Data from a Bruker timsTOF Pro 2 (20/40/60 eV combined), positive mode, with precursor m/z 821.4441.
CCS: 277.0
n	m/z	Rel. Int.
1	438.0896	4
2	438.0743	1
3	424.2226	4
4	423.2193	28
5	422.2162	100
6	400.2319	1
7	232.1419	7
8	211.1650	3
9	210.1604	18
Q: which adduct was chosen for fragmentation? [2M+Na]+
What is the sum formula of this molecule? C21H29N5O3
Best-matching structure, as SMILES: COc1cc(-c2noc(CN3CCN(C(=O)N4CCCCC4)CC3)n2)ccc1C
